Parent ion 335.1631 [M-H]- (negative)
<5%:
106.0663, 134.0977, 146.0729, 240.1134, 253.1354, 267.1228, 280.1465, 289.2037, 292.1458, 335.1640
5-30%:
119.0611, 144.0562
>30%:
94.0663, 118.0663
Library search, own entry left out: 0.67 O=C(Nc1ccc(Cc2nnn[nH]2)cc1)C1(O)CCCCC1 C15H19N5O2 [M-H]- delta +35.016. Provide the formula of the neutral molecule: C18H20N6O. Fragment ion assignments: 144.0562 C8H6N3-, 119.0611 C7H7N2-, 118.0663 C8H8N-, 106.0663 C7H8N-, 94.0663 C6H8N-. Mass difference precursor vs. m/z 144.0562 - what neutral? C10H13N3O. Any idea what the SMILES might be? Cc1cc(C(=O)Nc2ccc(Cc3nnn[nH]3)cc2)c(C)n1C1CC1. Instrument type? Bruker timsTOF Pro 2. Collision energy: 40 eV. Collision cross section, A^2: 178.2.
